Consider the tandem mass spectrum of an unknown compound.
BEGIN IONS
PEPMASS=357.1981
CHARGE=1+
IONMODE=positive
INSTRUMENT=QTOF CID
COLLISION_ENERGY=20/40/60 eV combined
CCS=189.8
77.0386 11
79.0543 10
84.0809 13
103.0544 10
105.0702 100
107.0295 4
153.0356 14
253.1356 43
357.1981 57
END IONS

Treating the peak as [M+H]+ leaves a neutral of 357.1981 - 1.0073 = 356.1908 Da.
Accurate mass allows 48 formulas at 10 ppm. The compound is C21H25FN2O2 (+2.3 ppm, 10 rings plus double bonds).
Consistent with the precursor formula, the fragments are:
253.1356 C13H18FN2O2+, loss of C8H8
153.0356 C8H6FO2+, loss of C13H20N2
105.0702 C8H9+, loss of C13H17FN2O2
103.0544 C8H7+, loss of C13H19FN2O2
84.0809 C5H10N+, loss of C16H16FNO2; tetrahydropyridinium (piperidine type)
79.0543 C6H7+, loss of C15H19FN2O2
77.0386 C6H5+, loss of C15H21FN2O2; phenyl
Rough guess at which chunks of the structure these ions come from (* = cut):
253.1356 *N1CCC(NC(=O)c2ccc(CO)c(F)c2)CC1
153.0356 *C(=O)c1ccc(CO)c(F)c1
105.0702 *C(C)c1ccccc1
103.0544 *C(C)c1ccccc1
Identified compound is 3-fluoro-4-(hydroxymethyl)-N-[1-(1-phenylethyl)piperidin-4-yl]benzamide; C21H25FN2O2; CC(c1ccccc1)N1CCC(NC(=O)c2ccc(CO)c(F)c2)CC1
